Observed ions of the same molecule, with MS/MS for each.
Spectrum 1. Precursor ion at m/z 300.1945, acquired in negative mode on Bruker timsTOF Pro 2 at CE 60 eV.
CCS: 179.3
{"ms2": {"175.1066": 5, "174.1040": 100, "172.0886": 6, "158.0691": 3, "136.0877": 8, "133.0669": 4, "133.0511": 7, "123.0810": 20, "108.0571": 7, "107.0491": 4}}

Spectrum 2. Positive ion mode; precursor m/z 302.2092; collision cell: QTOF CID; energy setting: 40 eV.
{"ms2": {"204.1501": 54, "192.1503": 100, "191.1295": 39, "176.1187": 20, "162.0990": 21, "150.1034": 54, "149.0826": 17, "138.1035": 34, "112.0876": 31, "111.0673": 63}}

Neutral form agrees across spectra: 301.2018 from 300.1945 as [M-H]-; 301.2019 from 302.2092 as [M+H]+.
Formula	C15H23N7
Fragments	from the [M+H]+ precursor, 204.1501 C12H18N3+; 192.1503 C11H18N3+; 191.1295 C10H15N4+; 150.1034 C8H12N3+; 111.0673 C4H7N4+
Smiles	CC(C)c1n[nH]c(C2CN(c3ncnn3C)CC2C2CC2)n1
